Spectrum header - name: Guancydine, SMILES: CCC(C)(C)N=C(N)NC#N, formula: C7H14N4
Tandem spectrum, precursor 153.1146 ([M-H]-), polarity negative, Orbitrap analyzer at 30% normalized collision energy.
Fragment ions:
peak 111.0924 / 100 "C6H11N2-", peak 41.0141 / 86 "CHN2-", peak 83.0359 / 52 "C2H3N4-", peak 95.0611 / 13 "C5H7N2-", peak 153.1139 / 2 "C7H13N4-", peak 81.0455 / 2 "C4H5N2-"
